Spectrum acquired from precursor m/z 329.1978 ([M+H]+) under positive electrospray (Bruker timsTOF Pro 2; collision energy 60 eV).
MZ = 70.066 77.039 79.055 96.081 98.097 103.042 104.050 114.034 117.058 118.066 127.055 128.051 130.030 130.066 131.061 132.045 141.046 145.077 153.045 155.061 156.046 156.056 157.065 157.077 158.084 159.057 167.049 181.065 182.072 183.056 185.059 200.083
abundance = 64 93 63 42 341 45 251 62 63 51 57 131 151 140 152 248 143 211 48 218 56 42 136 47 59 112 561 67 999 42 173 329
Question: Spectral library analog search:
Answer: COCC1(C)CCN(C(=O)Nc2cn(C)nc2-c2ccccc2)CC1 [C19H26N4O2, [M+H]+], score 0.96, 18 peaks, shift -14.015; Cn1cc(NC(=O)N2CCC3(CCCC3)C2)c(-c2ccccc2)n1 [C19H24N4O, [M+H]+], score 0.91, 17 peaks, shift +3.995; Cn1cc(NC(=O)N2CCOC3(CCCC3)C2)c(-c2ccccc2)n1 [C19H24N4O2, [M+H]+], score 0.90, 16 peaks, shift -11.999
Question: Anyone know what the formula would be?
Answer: C18H24N4O2
Question: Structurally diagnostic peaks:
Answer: 77.039 = phenyl
Question: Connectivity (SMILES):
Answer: c1cccc(-c2nn(C)cc2NC(=O)N2CCCC(C)(OC)C2)c1
